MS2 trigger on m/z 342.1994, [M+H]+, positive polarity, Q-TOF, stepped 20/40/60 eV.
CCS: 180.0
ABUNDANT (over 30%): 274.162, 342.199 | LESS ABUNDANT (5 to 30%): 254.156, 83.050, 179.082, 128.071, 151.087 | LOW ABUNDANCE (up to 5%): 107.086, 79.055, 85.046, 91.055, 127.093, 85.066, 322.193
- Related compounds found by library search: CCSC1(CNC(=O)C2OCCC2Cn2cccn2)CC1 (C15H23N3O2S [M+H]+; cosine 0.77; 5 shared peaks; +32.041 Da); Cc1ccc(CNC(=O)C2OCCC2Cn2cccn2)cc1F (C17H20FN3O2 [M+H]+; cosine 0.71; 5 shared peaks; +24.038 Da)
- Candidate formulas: C17H25F2N3O2 (+1.9 ppm), C15H30F2NO3P (-3.0 ppm), C12H26ClF2N7 (+4.4 ppm), C14H32ClN3O2S (+5.1 ppm), C11H28ClN7O3 (-6.1 ppm); 31 CHNOPSFCl formulas within 10 ppm
- Which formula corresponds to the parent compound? C17H25F2N3O2
- Enter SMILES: C(CC1CCC(F)(F)CC1)NC(=O)C1OCCC1Cn1cccn1
